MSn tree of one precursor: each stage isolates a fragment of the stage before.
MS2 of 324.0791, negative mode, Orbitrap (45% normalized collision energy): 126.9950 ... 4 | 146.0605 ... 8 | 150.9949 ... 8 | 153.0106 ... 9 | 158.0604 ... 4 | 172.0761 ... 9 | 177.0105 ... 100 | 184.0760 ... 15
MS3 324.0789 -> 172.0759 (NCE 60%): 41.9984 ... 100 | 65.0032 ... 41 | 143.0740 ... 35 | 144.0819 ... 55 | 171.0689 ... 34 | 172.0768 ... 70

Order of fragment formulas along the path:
C19H15ClNO2- -(C8H5ClO)-> C11H10NO-
- What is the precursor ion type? [M-H]-
- What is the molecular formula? C19H16ClNO2
- SMILES: Cc1cccc(C)c1NC(=O)C1=Cc2cc(Cl)ccc2OC=C1
